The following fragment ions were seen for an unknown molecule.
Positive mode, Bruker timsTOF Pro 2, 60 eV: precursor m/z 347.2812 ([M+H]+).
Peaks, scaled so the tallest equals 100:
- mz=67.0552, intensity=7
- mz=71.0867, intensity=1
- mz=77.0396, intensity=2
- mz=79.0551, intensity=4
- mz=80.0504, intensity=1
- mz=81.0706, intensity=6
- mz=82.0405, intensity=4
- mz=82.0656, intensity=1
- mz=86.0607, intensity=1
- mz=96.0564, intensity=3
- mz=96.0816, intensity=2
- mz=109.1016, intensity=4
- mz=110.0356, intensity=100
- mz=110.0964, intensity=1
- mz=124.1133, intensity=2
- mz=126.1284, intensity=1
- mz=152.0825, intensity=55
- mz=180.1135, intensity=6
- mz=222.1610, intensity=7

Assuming [M+H]+, subtracting the adduct gives 347.2812 - 1.0073 = 346.2739 Da for the neutral.
For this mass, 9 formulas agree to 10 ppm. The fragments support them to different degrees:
C17H35FN4O2 -1.4 ppm, 7%
C20H34N4O +1.9 ppm, 87%
C18H39N2O2P -2.9 ppm, 10%
C13H31FN10 +6.4 ppm, 9%
C17H38N4OS -7.8 ppm, 7%
Best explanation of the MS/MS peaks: C20H34N4O (+1.9 ppm, RDBE 6).
Explained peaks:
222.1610 C12H20N3O+, loss of C8H15N
180.1135 C9H14N3O+, loss of C11H21N
152.0825 C7H10N3O+, loss of C13H25N
109.1016 C8H13+, loss of C12H22N4O
81.0706 C6H9+, loss of C14H26N4O
79.0551 C6H7+, loss of C14H28N4O
67.0552 C5H7+, loss of C15H28N4O
Rough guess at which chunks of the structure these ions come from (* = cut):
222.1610 *C(=O)Nc1cnn(CCC(C)C)c1C(C)C
152.0825 *C(=O)Nc1cnn(*)c1C(C)C
109.1016 *CCCC(*)C1CCC1
81.0706 *CC(*)C1CCC1
Best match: CC(C)CCn1ncc(NC(=O)N2CCCC2C2CCC2)c1C(C)C [C20H34N4O]
